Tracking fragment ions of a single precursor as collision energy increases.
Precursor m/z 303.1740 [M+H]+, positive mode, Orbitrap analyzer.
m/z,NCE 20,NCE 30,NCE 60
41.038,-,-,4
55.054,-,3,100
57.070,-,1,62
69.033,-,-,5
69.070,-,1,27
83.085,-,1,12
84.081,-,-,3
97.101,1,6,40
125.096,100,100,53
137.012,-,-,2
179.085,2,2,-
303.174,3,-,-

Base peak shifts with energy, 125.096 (C8H13O+) first, then 55.054 (C4H7+) at the top of the ramp.
fragments: 125.096 C8H13O+; 97.101 C7H13+; 83.085 C6H11+; 69.070 C5H9+; 57.070 C4H9+; 55.054 C4H7+
formula: C14H26N2O3S
smiles: CC1(C)C(C(=O)NCC2CCN(S(C)(=O)=O)C2)C1(C)C
